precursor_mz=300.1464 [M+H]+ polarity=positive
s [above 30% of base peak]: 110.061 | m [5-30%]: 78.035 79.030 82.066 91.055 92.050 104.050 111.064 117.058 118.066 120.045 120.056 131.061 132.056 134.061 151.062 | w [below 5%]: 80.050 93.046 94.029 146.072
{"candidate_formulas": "C12H18FN5O3 (-0.8 ppm), C15H17N5O2 (+3.0 ppm), C12H27ClNO3P (-8.6 ppm), C12H18F5N3 (-9.9 ppm); 26 CHNOPSFCl formulas within 10 ppm", "formula": "C15H17N5O2", "fragments": "120.056 C6H6N3+; 118.066 C8H8N+; 110.061 C6H8NO+", "groups": "amide, pyridine, pyrrolidine", "smiles": "C1CC(Oc2cccnc2C)CN1c1ccc(C(N)=O)nn1", "instrument": "Bruker timsTOF Pro 2", "collision_energy": "60 eV", "ccs": "158.7"}
